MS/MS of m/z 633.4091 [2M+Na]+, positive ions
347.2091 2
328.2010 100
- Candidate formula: C17H27N3O2
- Composition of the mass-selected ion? C34H54N6NaO4+
- Instrument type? Bruker timsTOF Pro 2
- Which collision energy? 20 eV
- Collision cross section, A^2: 266.8
